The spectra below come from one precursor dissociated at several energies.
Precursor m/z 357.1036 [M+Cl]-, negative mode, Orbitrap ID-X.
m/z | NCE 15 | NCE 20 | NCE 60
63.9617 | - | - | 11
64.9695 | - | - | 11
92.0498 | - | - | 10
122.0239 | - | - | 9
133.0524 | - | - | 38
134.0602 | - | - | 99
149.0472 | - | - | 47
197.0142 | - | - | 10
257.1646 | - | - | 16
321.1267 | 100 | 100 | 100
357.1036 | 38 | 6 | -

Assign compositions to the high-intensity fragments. 321.1267 C16H21N2O3S-
Write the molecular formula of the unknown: C16H22N2O3S
Enter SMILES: CC(=O)Nc1ccc(S(=O)(=O)NCC2CC3CCC2C3)cc1
